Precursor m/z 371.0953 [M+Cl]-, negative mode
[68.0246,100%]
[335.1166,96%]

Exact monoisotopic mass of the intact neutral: 336.1256. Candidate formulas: C16H26Cl2O3 (0.0 ppm), C15H20N4O3S (+0.9 ppm), C16H13FN8 (+3.5 ppm), C11H19F2N6O2P (-4.8 ppm); 32 CHNOPSFCl formulas within 5 ppm. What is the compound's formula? C15H20N4O3S. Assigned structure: CC(=O)c1ccc(S(=O)(=O)NC(Cn2nccn2)C(C)C)cc1. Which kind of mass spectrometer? Orbitrap ID-X. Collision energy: NCE 20%.
